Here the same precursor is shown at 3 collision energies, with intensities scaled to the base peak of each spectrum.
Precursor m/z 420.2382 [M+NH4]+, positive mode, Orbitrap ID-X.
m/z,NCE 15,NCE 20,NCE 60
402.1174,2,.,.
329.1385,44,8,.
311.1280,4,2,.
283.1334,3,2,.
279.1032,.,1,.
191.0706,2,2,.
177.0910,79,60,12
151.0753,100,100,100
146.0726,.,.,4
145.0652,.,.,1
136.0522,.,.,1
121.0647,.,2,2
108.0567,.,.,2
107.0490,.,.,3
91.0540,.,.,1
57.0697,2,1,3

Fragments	329.1385 C19H21O5+; 177.0910 C11H13O2+; 151.0753 C9H11O2+
Formula	C23H30O6
Smiles	COc1ccc(CCC(O)c2cccc(OCC(=O)OC(C)(C)C)c2)cc1OC
